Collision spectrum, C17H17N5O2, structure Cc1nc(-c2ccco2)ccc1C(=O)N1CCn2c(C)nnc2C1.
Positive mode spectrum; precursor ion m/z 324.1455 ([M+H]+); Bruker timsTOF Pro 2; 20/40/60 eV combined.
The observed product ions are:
peaks:
  103.0548: 30
  130.0659: 25  # C9H8N+
  131.0499: 7
  140.0502: 9  # C10H6N+
  158.0608: 25  # C10H8NO+
  186.0556: 58  # C11H8NO2+
  324.1464: 100  # C17H18N5O2+
